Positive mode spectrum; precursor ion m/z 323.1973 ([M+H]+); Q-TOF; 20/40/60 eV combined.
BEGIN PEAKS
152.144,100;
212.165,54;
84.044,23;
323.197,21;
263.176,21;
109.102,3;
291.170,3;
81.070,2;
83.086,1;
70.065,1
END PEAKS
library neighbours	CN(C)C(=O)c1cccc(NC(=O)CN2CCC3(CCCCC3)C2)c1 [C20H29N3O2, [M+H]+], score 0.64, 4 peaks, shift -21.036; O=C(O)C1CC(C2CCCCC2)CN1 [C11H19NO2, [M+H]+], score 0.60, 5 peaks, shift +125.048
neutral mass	322.1893
candidate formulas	C14H27FN2O5 (-1.2 ppm), C17H26N2O4 (+2.4 ppm), C20H25F3 (-2.5 ppm), C15H31O5P (-2.8 ppm), C15H28F2N2OS (+3.0 ppm); 23 CHNOPSFCl formulas within 10 ppm
formula	C17H26N2O4
smiles	COC(=O)C1CC(C2CCCCC2)CN1C(=O)C1CCC(=O)N1
